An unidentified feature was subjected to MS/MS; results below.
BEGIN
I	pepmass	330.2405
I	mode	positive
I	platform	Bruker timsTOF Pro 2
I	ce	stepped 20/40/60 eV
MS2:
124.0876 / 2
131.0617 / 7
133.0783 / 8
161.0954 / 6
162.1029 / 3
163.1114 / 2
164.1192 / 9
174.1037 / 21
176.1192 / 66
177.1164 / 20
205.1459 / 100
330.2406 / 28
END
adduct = [M+H]+
formula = C17H27N7
smiles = CC(C)Cn1ncnc1CN1CCCC1c1ccc(N(C)C)nn1
